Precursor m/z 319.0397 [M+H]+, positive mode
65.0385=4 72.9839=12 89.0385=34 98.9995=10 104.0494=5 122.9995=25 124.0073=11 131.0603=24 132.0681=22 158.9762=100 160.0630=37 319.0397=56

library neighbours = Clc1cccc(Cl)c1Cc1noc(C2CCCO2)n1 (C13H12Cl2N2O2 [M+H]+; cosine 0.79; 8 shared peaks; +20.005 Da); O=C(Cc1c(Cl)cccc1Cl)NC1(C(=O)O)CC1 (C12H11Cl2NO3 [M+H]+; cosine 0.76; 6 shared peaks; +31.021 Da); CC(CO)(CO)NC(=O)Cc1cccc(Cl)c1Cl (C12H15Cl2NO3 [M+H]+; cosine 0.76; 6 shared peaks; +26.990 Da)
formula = C16H12Cl2N2O
fragments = 160.0630 C9H8N2O+, 158.9762 C7H5Cl2+, 131.0603 C8H7N2+, 122.9995 C7H4Cl+, 89.0385 C7H5+
groups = benzene ring, aryl chloride
smiles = Cc1nc2ccccc2n(Cc2c(Cl)cccc2Cl)c1=O
instrument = Orbitrap ID-X, MSn scans merged into one pseudo-MS2
collision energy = NCE 20/40/45/60 merged
